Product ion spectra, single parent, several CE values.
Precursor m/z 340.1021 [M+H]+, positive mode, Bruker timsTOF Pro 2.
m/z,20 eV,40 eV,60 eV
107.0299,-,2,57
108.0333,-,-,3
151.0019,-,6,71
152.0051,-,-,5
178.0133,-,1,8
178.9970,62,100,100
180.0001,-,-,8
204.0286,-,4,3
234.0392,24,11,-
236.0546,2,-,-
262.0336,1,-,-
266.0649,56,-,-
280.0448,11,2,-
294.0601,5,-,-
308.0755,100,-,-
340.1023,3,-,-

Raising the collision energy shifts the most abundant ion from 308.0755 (C15H15FNO3S+) to 178.9970 (C9H4FOS+).
- Formula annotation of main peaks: 308.0755 C15H15FNO3S+, 280.0448 C13H11FNO3S+, 266.0649 C13H13FNO2S+, 234.0392 C12H9FNOS+, 178.9970 C9H4FOS+, 151.0019 C8H4FS+
- Provide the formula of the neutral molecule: C16H18FNO4S
- Output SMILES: C(=O)(OCC)C(CCOC)NC(=O)c1cc2cc(F)ccc2s1
